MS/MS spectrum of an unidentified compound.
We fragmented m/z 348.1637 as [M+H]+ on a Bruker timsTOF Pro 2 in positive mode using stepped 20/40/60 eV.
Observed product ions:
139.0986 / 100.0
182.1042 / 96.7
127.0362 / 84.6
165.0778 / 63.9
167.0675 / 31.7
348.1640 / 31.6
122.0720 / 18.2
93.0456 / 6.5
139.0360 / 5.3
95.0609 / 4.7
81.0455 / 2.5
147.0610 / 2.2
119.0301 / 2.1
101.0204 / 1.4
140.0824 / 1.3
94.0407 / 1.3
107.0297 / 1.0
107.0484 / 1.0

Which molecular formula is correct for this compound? C17H19F2N5O. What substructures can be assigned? aniline nitrogen; urea; benzene ring; pyrimidine; aryl fluoride. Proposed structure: CN(C)c1ccnc(NC(=O)NC2(c3c(F)cccc3F)CCC2)n1.
